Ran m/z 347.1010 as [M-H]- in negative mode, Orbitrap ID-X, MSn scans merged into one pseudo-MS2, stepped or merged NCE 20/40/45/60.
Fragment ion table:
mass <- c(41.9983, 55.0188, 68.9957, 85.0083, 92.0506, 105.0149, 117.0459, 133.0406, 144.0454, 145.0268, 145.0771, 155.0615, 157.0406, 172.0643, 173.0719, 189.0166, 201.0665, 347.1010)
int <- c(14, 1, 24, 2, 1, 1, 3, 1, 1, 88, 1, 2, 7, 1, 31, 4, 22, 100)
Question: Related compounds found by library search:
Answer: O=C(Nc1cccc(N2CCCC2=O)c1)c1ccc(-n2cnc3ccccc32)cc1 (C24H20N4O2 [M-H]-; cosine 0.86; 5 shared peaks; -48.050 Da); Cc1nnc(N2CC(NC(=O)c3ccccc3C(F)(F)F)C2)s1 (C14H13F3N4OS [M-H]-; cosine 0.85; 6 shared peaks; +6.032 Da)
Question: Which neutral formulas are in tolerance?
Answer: C18H15F3N2O2 (-0.8 ppm), C12H23ClF2N2O3S (-0.9 ppm), C15H19ClF6 (+0.9 ppm), C10H19F3N4O4S (+1.1 ppm), C10H23Cl2FN6S (+4.8 ppm); 50 CHNOPSFCl formulas within 5 ppm
Question: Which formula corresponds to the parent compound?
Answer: C18H15F3N2O2
Question: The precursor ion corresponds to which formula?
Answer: C18H14F3N2O2-
Question: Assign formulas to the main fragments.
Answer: 173.0719 C10H9N2O-; 145.0268 C7H4F3-; 68.9957 CF3-
Question: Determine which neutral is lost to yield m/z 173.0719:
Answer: C8H5F3O
Question: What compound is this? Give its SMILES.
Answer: O=C(Nc1cccc(N2CCCC2=O)c1)c1ccc(C(F)(F)F)cc1
